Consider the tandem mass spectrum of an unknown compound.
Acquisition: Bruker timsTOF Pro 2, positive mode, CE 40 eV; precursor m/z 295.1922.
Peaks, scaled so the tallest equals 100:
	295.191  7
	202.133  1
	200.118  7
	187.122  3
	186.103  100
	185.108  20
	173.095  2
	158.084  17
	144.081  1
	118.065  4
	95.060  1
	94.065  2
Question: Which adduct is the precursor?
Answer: [M+H]+
Question: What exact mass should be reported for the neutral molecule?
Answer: 294.1844
Question: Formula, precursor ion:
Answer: C18H23N4+
Question: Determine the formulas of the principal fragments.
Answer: 186.103 C11H12N3+; 185.108 C12H13N2+; 158.084 C10H10N2+
Question: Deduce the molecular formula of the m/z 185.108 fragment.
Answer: C12H13N2+
Question: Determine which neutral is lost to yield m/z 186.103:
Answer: C7H11N
Question: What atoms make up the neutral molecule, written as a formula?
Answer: C18H22N4
Question: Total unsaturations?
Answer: 10
Question: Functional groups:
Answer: secondary amine, benzene ring, imidazole
Question: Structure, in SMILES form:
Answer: c1cc(C(C)NCc2cccn2C)ccc1-n1ccnc1C
